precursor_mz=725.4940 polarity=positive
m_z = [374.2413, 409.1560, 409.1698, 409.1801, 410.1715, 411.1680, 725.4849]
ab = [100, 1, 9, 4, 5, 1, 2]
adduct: [2M+Na]+
formula: C19H33N3O3
fragments: 374.2413 C19H33N3NaO3+
instrument: Bruker timsTOF Pro 2
collision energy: 20 eV
ccs: 267.4
